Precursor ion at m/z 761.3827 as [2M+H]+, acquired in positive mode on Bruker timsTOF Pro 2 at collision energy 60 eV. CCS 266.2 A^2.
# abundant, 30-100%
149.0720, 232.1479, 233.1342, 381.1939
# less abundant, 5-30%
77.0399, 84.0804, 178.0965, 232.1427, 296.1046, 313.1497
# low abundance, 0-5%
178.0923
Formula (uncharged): C18H28N4O3S
Exercise: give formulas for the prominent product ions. 381.1939 C18H29N4O3S+; 232.1427 C13H18N3O+; 178.0965 C9H12N3O+; 149.0720 C8H9N2O+; 84.0804 C5H10N+
Are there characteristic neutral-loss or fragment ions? 84.0804 = tetrahydropyridinium (piperidine type)
2D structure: O=C(c1[nH]nc2c1CCCC2)N1CCCC(S(=O)(=O)NC2CCCC2)C1
